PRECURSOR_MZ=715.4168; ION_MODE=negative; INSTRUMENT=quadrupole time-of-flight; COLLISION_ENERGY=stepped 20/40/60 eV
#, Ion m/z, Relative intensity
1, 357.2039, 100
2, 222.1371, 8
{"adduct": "[2M-H]-", "formula": "C18H26N6O2", "fragments": "357.2039 C18H25N6O2-, 222.1371 C10H16N5O-", "smiles": "CN(Cc1cc(=O)[nH]c(N)n1)C1CCN(C(=O)CCCn2cccc2)C1"}
